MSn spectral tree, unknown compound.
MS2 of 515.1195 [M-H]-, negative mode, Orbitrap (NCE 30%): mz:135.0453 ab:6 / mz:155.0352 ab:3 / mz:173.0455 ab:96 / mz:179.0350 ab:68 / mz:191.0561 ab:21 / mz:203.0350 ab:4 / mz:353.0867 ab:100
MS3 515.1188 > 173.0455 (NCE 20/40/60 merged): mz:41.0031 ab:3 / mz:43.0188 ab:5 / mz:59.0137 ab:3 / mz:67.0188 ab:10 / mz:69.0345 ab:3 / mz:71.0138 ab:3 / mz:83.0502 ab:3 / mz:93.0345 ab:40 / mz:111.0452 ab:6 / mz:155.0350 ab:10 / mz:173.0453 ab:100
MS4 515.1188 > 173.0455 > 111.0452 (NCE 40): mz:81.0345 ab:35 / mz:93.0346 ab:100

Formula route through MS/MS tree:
C25H23O12- -(C18H14O7)-> C7H9O5- -(CH2O3)-> C6H7O2-
Formula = C25H24O12
Class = Organooxygen compounds / Alcohols and polyols
Smiles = O=C(C=Cc1ccc(O)c(O)c1)OC1CC(O)(C(=O)O)CC(O)C1OC(=O)C=Cc1ccc(O)c(O)c1
Main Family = Asteraceae
